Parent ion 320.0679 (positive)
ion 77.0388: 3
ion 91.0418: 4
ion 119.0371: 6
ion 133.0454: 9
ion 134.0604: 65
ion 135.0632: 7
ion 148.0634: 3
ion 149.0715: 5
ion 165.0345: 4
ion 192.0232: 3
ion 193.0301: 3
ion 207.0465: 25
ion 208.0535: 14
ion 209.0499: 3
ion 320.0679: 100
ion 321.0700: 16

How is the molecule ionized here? [M+H]+
Formula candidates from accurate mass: C12H12F3N3O2S (+1.2 ppm), C17H9F4NO (-4.4 ppm), C9H16F3N3O2S2 (-9.3 ppm); 72 CHNOPSFCl formulas within 10 ppm
Elemental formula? C12H12F3N3O2S
Any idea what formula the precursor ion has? C12H13F3N3O2S+
Diagnostic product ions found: 77.0388 = phenyl
Please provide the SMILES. COc1ccc(-c2nnc(SCC(O)C(F)(F)F)[nH]2)cc1
Which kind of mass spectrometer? Bruker timsTOF Pro 2
CE: stepped 20/40/60 eV
Collision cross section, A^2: 167.2
